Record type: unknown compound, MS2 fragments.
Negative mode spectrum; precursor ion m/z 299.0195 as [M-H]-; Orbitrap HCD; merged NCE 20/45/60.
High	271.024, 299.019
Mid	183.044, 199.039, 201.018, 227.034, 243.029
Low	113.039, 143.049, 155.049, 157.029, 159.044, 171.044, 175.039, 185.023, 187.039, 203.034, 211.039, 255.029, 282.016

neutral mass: 300.0270
precursor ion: C15H7O7-
neutral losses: CO (carbon monoxide) to 271.024
formula: C15H8O7
np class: Shikimates and Phenylpropanoids > Isoflavonoids
groups: phenol; benzene ring; furan
name: Demethylwedelolactone
smiles: O=c1oc2cc(O)cc(O)c2c2oc3cc(O)c(O)cc3c12
